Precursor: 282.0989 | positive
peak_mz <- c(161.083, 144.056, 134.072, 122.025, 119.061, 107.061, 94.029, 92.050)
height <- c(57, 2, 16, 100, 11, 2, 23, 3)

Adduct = [M+H]+
Candidate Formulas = C8H16ClF4N3O (-0.6 ppm), C14H11N5O2 (+1.2 ppm), C8H13F2N5O4 (-6.9 ppm); 24 CHNOPSFCl formulas within 10 ppm
Formula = C14H11N5O2
Fragments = 161.083 C8H9N4+, 122.025 C6H4NO2+, 94.029 C5H4NO+
Smiles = O=C(Nc1cccc(-c2nnc[nH]2)c1)c1ccc(O)nc1
Name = 6-hydroxy-N-[3-(4H-1,2,4-triazol-3-yl)phenyl]pyridine-3-carboxamide
Instrument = Bruker timsTOF Pro 2
Collision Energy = 40 eV
Ccs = 172.4
